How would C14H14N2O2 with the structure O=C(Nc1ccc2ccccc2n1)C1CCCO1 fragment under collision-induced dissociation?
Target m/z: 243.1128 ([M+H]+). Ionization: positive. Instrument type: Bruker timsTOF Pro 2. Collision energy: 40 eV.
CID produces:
71.0499 (4)
128.0503 (54)
145.0770 (100)
171.0563 (6)
CCS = 153.0
